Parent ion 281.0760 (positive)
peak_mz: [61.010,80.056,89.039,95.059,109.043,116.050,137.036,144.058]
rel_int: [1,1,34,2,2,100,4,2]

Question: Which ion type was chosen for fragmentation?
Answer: [M+H-H2O]+
Question: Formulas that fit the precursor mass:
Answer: C13H15FN2O3S (+1.8 ppm), C10H20Cl2N4S (+2.4 ppm), C24H10 (+3.5 ppm); 51 CHNOPSFCl formulas within 10 ppm
Question: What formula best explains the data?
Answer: C13H15FN2O3S
Question: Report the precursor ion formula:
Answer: C13H14FN2O2S+
Question: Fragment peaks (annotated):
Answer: 116.050 C8H6N+; 89.039 C7H5+
Question: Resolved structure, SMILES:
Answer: c1(C#N)ccc(C)c(S(=O)(=O)N2CC(F)CC2CO)c1
Question: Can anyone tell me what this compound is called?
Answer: 3-{[(2S,4S)-4-fluoro-2-(hydroxymethyl)pyrrolidin-1-yl]sulfonyl}-4-methylbenzonitrile
Question: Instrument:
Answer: Bruker timsTOF Pro 2
Question: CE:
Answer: 40 eV
Question: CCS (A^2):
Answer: 160.1
